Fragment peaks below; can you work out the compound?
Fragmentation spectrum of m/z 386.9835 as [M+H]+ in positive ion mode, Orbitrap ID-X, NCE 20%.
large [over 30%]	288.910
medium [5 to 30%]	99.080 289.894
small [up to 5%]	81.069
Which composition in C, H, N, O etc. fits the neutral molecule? C14H15BrN2O2S2
Translate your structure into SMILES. c1cc(-c2nc(C(=O)NC3(C)CCOCC3)cs2)sc1Br
